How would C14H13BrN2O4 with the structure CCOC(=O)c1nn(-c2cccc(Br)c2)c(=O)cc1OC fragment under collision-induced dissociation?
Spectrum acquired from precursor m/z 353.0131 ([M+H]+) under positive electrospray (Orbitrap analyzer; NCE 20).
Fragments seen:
353.0131 999 C14H14BrN2O4+
324.9820 291 C12H10BrN2O4+
306.9719 70 C12H8BrN2O3+
280.9926 59 C11H10BrN2O2+
182.9556 114
